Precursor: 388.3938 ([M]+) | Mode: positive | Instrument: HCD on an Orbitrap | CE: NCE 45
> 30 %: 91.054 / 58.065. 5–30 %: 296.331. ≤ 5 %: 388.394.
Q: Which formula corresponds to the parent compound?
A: C27H50N+
Q: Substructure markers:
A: 91.054 = benzyl/tropylium, 58.065 = dimethyliminium
Q: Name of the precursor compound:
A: N-Benzyldimethylstearyl ammonium
Q: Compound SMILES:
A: CCCCCCCCCCCCCCCCCC[N+](C)(C)Cc1ccccc1
